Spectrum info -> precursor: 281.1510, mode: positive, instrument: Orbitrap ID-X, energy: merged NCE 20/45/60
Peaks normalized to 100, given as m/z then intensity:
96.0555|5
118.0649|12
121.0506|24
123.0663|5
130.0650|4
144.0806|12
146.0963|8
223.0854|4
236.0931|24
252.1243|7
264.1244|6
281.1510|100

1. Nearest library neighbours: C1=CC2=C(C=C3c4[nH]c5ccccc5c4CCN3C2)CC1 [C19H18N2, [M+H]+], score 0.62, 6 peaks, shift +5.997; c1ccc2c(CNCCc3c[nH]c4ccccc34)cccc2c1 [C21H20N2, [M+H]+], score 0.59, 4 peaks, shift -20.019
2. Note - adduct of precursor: [M+H]+
3. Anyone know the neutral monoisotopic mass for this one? 280.1436
4. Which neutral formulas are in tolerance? C15H16N6 (+0.3 ppm), C11H21FN2O5 (+1.0 ppm), C14H20F4O (-4.7 ppm); 10 CHNOPSFCl formulas within 5 ppm
5. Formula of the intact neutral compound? C15H16N6
6. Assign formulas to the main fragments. 264.1244 C15H14N5+, 252.1243 C14H14N5+, 236.0931 C13H10N5+, 146.0963 C10H12N+, 144.0806 C10H10N+, 130.0650 C9H8N+, 121.0506 C5H5N4+, 118.0649 C8H8N+
7. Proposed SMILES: NCCC1CN(c2ncnc3[nH]ncc23)c2ccccc21
